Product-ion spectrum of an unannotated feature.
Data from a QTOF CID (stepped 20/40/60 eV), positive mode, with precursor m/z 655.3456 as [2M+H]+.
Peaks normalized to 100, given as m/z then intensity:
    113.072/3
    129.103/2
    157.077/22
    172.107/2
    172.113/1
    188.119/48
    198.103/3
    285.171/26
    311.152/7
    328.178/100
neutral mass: 327.1695
precursor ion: C34H43N10O4+
fragments: 328.178 C17H22N5O2+, 311.152 C17H19N4O2+, 285.171 C16H21N4O+, 188.119 C11H14N3+, 157.077 C10H9N2+
formula: C17H21N5O2
rdbe: 10
groups: amide; urea; benzene ring; pyrrolidine; pyrazole
smiles: CN(Cc1cc(-c2ccccc2)[nH]n1)C(=O)C1CCCN1C(N)=O
